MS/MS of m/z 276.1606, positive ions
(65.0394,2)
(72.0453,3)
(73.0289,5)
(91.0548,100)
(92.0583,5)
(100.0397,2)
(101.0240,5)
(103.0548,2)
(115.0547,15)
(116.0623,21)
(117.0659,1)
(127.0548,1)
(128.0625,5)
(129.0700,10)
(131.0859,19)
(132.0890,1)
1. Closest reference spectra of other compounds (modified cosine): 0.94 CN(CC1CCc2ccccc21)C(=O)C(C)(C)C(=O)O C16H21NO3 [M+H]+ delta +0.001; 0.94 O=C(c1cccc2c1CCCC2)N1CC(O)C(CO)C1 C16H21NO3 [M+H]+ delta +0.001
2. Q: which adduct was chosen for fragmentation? [M+H]+
3. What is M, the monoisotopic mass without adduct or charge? 275.1521
4. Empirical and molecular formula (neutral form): C16H21NO3
5. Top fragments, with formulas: 131.0859 C10H11+; 116.0623 C9H8+; 91.0548 C7H7+
6. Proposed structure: CCOC(=O)CCC(=O)NC1(C)Cc2ccccc2C1
7. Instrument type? Bruker timsTOF Pro 2
8. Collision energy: 60 eV
